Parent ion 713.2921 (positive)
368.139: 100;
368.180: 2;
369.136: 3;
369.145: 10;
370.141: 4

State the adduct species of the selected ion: [2M+Na]+. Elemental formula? C18H23N3O2S. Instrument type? Bruker timsTOF Pro 2. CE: 20 eV. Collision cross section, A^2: 278.7.
